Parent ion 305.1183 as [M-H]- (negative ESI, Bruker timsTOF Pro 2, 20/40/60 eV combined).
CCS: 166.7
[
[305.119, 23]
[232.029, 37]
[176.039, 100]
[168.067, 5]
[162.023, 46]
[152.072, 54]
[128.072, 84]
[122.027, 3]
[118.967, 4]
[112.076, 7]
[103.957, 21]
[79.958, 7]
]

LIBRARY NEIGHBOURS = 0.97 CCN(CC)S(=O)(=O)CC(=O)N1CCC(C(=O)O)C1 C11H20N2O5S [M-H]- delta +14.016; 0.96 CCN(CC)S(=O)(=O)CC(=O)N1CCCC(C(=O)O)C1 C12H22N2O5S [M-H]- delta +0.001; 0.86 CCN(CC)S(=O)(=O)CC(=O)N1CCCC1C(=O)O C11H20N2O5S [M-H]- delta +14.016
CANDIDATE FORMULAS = C12H20ClFN4O2 (-1.0 ppm), C12H22N2O5S (+2.1 ppm), C8H13F3N10 (-6.9 ppm), C7H20F2N6O3S (-9.8 ppm); 41 CHNOPSFCl formulas within 10 ppm
FORMULA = C12H22N2O5S
GROUPS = carboxylic acid, amide, sulfonamide, pyrrolidine
SMILES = CCN(CC)S(=O)(=O)CC(=O)N1CCC(C)(C(=O)O)C1
